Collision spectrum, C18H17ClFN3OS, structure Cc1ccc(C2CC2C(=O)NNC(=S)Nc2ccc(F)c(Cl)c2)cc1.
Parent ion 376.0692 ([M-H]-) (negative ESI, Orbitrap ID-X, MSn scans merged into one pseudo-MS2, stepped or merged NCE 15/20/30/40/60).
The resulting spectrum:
# tall [over 30%]
168.9966, 57.9754 [CNS-]
# medium [5 to 30%]
189.1026 [C11H13N2O-], 133.0202, 199.0869, 342.0798, 113.0142, 41.9982 [CNO-], 131.0862 [C10H11-]
# short [up to 5%]
86.0033 [C6N-], 231.0586, 376.0675 [C18H16ClFN3OS-]
